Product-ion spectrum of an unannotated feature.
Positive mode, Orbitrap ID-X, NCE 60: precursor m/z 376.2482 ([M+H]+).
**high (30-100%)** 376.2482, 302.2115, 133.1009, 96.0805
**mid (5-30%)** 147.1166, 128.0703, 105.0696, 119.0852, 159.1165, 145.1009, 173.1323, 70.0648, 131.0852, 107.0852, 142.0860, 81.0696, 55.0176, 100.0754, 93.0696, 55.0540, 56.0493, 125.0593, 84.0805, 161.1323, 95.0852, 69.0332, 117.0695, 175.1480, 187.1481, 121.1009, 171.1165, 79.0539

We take [M+H]+, so the intact neutral weighs 376.2482 - 1.0073 = 375.2409 Da.
The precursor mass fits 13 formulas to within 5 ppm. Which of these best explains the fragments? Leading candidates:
C22H33NO4 -0.1 ppm, 100%
C15H33N7O2S -1.9 ppm, 81%
C16H34N5O3P +2.7 ppm, 81%
C15H30FN7O3 +4.0 ppm, 81%
Formula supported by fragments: C22H33NO4, -0.1 ppm, RDBE 7.
My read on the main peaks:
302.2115 C19H28NO2+, loss of C3H6O2 (methyl acetate or propionic acid)
147.1166 C11H15+, loss of C11H19NO4
133.1009 C10H13+, loss of C12H21NO4
128.0703 C6H10NO2+, loss of C16H24O2
96.0805 C6H10N+, loss of C16H24O4
Structural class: Alkaloids and derivatives / Stemona alkaloids
Hence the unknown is CCC1C2CCCCN3C(C4CC(C)C(=O)O4)CC(C4C(C)C(=O)OC14)C23, corresponding to C22H33NO4.
